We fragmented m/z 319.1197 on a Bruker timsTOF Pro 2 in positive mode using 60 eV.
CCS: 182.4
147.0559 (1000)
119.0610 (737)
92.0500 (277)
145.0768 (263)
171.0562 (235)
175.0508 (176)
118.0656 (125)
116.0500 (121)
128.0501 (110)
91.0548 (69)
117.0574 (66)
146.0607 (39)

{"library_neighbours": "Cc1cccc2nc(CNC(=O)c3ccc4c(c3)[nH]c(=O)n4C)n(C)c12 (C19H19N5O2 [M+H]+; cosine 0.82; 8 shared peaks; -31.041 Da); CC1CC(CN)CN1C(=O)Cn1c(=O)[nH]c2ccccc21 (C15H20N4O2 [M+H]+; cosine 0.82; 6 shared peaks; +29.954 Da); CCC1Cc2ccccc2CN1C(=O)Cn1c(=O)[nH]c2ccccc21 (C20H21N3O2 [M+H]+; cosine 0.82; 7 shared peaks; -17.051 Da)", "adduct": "[M+H]+", "candidate_formulas": "C18H14N4O2 (+2.4 ppm), C15H15F5N2 (-9.8 ppm), C11H19N4O5P (+9.8 ppm); 59 CHNOPSFCl formulas within 10 ppm", "formula": "C18H14N4O2", "fragments": "175.0508 C9H7N2O2+, 171.0562 C10H7N2O+, 147.0559 C8H7N2O+, 145.0768 C9H9N2+, 128.0501 C9H6N+, 119.0610 C7H7N2+", "groups": "amide; benzene ring; pyridine; imidazole", "smiles": "Cn1c(=O)[nH]c2ccc(C(=O)Nc3cnc4ccccc4c3)cc21"}
